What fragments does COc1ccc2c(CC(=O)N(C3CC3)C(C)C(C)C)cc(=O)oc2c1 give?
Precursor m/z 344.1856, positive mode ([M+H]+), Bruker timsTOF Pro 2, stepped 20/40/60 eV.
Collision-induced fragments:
(71.086,69) [C5H11+];
(128.144,46) [C8H18N+];
(161.060,24) [C10H9O2+];
(191.071,37) [C11H11O3+];
(217.050,68) [C12H9O4+];
(274.108,80) [C15H16NO4+];
(344.186,100) [C20H26NO4+]
Collision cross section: 186.1
